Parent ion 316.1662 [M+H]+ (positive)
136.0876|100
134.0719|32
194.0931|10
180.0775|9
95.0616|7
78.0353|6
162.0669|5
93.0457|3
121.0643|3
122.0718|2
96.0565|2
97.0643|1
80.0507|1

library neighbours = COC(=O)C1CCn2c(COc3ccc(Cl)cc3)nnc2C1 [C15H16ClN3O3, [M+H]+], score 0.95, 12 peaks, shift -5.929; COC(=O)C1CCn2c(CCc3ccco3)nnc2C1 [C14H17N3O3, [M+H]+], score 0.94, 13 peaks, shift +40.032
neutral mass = 315.1583
formula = C17H21N3O3
groups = ester; methoxy; benzene ring
smiles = CCc1ccccc1OCc1nnc2n1CCC(C(=O)OC)C2
name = methyl 3-[(2-ethylphenoxy)methyl]-5H,6H,7H,8H-[1,2,4]triazolo[4,3-a]pyridine-7-carboxylate
instrument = Bruker timsTOF Pro 2
collision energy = 60 eV
ccs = 175.6
